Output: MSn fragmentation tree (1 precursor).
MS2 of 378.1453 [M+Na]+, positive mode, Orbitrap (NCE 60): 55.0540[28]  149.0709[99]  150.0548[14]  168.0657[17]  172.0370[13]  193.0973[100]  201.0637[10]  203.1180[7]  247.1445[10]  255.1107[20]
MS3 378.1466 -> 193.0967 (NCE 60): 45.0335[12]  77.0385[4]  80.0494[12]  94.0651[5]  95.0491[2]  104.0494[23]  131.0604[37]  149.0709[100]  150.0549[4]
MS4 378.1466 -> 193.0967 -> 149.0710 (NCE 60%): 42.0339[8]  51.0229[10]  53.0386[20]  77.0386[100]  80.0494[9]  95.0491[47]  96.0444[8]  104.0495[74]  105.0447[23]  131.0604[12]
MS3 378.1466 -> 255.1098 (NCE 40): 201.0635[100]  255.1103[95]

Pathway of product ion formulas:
C16H25N3NaO4S+ -(C6H12NNaO2S)-> C10H13N2O2+ -(C2H4O)-> C8H9N2O+
C16H25N3NaO4S+ -(C3H9NO2S)-> C13H16N2NaO2+
Composition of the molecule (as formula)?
C16H25N3O4S
Compound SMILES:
O=S(=O)(CCNC(=O)c1c(C)cc(C)n(CC2CC2)c1=O)N(C)C
